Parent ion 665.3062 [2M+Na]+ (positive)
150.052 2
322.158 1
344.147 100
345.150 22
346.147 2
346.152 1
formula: C17H23NO5
smiles: CCCOc1ccc(OCC(=O)N2CCCC(C(=O)O)C2)cc1
name: 1-[2-(4-propoxyphenoxy)acetyl]piperidine-3-carboxylic acid
instrument: Bruker timsTOF Pro 2
collision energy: 20/40/60 eV combined
ccs: 254.8
